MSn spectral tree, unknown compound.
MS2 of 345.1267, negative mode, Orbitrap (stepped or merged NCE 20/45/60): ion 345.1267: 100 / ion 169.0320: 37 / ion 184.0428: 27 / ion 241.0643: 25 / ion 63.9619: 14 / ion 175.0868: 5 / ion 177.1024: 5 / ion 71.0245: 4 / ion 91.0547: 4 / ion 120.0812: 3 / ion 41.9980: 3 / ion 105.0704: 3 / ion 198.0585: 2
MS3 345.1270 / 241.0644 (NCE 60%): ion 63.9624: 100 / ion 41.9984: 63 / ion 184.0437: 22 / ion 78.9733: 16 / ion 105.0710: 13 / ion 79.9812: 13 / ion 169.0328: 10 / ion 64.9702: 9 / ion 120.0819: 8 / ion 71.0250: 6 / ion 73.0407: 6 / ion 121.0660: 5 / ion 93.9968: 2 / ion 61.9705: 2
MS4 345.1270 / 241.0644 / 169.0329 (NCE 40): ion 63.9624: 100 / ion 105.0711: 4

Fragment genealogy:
C18H21N2O3S-, minus C8H8 gives C10H13N2O3S-, minus C2H4N2O gives C8H9O2S-
Q: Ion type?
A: [M-H]-
Q: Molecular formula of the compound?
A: C18H22N2O3S
Q: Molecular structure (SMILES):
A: Cc1ccc(C)c(S(=O)(=O)NCC(=O)NCCc2ccccc2)c1
